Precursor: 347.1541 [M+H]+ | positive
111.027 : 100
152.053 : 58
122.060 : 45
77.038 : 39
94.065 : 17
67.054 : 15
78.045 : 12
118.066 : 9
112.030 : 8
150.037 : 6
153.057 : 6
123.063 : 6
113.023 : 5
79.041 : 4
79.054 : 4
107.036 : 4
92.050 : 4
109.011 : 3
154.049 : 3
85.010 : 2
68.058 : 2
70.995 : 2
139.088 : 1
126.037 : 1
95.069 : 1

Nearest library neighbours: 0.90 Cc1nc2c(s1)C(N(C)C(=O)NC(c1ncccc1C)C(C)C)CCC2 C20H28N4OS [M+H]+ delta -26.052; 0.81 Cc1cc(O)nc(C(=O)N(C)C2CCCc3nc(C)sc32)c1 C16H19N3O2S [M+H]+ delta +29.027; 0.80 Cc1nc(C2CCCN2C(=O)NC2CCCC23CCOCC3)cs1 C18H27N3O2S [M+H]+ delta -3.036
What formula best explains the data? C17H22N4O2S
Major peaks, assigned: 152.053 C8H10NS+; 150.037 C8H8NS+; 122.060 C7H8NO+; 111.027 C6H7S+; 94.065 C6H8N+; 79.041 C5H5N+; 77.038 C6H5+; 67.054 C5H7+
Enter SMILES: COc1cccc(CNC(=O)N(C)C2CCCc3nc(C)sc32)n1
Instrument: Bruker timsTOF Pro 2
Which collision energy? 60 eV
CCS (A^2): 181.2
